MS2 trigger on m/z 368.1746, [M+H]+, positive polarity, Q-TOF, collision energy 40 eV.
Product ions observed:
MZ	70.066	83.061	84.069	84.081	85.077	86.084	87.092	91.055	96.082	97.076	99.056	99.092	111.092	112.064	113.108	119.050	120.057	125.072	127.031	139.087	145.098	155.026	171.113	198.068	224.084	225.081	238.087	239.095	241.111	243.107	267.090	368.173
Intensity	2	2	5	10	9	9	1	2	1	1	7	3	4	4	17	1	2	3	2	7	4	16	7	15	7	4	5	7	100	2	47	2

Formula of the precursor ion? C18H27ClN3O3+. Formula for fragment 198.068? C10H13ClNO+. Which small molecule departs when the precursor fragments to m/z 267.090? C5H11NO. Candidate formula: C18H26ClN3O3. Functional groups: tertiary amine; urea; benzene ring; piperazine; aryl chloride. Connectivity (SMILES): CC1(CNC(=O)N2CCN(CCOc3ccccc3Cl)CC2)COC1.
